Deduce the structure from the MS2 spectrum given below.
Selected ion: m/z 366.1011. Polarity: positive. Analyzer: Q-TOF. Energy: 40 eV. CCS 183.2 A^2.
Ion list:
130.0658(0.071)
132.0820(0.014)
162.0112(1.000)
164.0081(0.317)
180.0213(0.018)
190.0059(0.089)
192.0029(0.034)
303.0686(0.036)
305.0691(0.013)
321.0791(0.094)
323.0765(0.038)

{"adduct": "[M+H]+", "neutral_mass": "365.0931", "precursor_ion": "C20H17ClN3O2+", "fragments": "321.0791 C19H14ClN2O+; 190.0059 C10H5ClNO+; 162.0112 C9H5ClN+", "neutral_losses": "CH3NO (formamide (or NH3 + CO)) to 321.0791", "formula": "C20H16ClN3O2", "rdbe": "14", "groups": "amide, benzene ring, pyridine, aryl chloride", "smiles": "NC(=O)C1Cc2ccccc2CN1C(=O)c1ccc2ccc(Cl)cc2n1"}
